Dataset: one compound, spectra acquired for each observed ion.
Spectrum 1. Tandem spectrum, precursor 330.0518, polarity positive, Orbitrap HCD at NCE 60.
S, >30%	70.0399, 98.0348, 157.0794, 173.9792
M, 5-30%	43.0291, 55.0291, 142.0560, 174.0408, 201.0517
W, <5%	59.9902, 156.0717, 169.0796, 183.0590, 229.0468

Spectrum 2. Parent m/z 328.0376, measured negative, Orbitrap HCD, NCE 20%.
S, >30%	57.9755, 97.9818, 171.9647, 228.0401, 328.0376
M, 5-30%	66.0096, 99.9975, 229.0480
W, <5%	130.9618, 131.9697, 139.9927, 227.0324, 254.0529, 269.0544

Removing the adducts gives 329.0445 from 330.0518 as [M+H]+, 329.0449 from 328.0376 as [M-H]-.
{"formula": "C11H15N5OS3", "fragments": "from the [M+H]+ precursor, 201.0517 C8H13N2S2+, 173.9792 C4H4N3OS2+, 169.0796 C8H13N2S+, 157.0794 C7H13N2S+, 142.0560 C6H10N2S+", "smiles": "CC(C)(C)c1csc(NC(=O)CSc2nnc(N)s2)n1", "name": "2-[(5-amino-1,3,4-thiadiazol-2-yl)sulfanyl]-N-(4-tert-butyl-1,3-thiazol-2-yl)acetamide"}
